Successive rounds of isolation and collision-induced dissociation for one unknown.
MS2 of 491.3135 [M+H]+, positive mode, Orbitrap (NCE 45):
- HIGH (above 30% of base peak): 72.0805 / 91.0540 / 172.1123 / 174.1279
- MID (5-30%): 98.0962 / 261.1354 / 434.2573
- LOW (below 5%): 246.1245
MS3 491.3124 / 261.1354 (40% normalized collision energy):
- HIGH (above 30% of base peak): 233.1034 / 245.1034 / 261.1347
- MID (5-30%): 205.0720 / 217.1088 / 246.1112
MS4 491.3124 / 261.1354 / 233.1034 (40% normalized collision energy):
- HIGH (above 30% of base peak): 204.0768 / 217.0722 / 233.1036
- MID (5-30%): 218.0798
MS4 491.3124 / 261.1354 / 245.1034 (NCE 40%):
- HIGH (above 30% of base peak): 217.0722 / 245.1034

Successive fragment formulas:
C28H39N6O2+, minus C15H22N2 gives C13H17N4O2+, minus C2H4 gives C11H13N4O2+
C28H39N6O2+, minus C15H22N2 gives C13H17N4O2+, minus CH4 gives C12H13N4O2+
Formula: C28H38N6O2
Class: Piperidines / Benzylpiperidines
Smiles: COc1cc2nc(N3CCCN(C)CC3)nc(NC3CCN(Cc4ccccc4)CC3)c2cc1OC
